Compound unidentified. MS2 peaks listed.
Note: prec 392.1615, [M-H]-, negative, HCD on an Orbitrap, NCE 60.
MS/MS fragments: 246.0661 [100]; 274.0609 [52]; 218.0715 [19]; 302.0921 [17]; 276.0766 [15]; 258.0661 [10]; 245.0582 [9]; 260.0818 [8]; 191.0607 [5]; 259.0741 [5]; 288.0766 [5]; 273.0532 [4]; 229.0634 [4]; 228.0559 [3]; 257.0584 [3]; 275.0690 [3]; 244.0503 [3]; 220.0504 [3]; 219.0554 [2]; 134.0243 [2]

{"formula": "C22H23N3O4", "smiles": "O(CCOC)c1cc2ncnc(Nc3cccc(C#C)c3)c2cc1OCCOC", "name": "Erlotinib"}
